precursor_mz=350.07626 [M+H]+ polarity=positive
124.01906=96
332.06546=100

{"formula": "C19H12FN3OS", "fragments": "332.06546 C19H11FN3S+; 124.01906 C6H3FNO+", "neutral_losses": "H2O (water) to 332.06546", "smiles": "O=C(Nc1ccccc1-c1nc2ccccc2s1)c1ccnc(F)c1", "instrument": "Orbitrap ID-X", "collision_energy": "NCE 30"}
